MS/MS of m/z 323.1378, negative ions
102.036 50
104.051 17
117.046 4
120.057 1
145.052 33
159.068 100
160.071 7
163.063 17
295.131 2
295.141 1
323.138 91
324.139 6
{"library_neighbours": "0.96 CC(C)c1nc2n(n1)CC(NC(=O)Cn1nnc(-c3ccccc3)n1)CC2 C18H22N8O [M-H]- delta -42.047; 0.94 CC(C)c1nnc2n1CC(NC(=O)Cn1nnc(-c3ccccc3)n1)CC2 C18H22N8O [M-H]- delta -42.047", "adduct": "[M-H]-", "formula": "C15H16N8O", "fragments": "163.063 C7H7N4O-; 159.068 C8H7N4-; 145.052 C7H5N4-", "name": "2-(5-phenyl-2H-1,2,3,4-tetrazol-2-yl)-N-{5H,6H,7H,8H-[1,2,4]triazolo[1,5-a]pyridin-6-yl}acetamide", "smiles": "O=C(Cn1nnc(-c2ccccc2)n1)NC1CCc2ncnn2C1", "instrument": "Bruker timsTOF Pro 2", "collision_energy": "20 eV", "ccs": "181.2"}
